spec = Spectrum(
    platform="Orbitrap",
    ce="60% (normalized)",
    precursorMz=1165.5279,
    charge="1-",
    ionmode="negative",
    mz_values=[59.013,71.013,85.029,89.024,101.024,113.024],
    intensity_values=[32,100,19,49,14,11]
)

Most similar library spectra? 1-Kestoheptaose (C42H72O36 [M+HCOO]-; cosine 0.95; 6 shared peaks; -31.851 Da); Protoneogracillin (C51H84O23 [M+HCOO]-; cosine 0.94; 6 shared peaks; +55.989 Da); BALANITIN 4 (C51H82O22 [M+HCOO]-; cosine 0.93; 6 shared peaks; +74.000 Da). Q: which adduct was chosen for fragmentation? [M+HCOO]-. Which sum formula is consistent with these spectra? C53H84O25. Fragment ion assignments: 113.024 C5H5O3-; 101.024 C4H5O3-; 89.024 C3H5O3-; 85.029 C4H5O2-; 71.013 C3H3O2-; 59.013 C2H3O2-. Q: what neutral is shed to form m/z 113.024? C49H80O24. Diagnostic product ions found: 113.024 = hexuronic-acid or hexose ring fragment, 59.013 = acetate or sugar cross-ring ion. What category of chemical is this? Prenol lipids / Terpene glycosides. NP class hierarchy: Terpenoids / Triterpenoids. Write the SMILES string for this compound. OC1C(OCC2OC(OC(=O)C34CCC(C)(C)CC3C3=CCC5C6(C)CCC(OC7OCC(O)C(O)C7O)C(C)(C(=O)O)C6CCC5(C)C3(C)CC4O)C(O)C(OC3OC(CO)C(O)C(O)C3O)C2O)OC(CO)C(O)C1O. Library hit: Saponarioside G.
